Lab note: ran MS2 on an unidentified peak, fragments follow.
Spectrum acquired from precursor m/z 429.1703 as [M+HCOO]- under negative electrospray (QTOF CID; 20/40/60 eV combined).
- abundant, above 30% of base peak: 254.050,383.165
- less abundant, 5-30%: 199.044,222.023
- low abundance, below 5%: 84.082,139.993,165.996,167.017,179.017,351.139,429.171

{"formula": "C18H28N2O5S", "smiles": "COCCS(=O)(=O)c1ccc(CNC(=O)N2CCC(C)OC(C)C2)cc1", "name": "rac-(2R,7S)-N-{[4-(2-methoxyethanesulfonyl)phenyl]methyl}-2,7-dimethyl-1,4-oxazepane-4-carboxamide"}
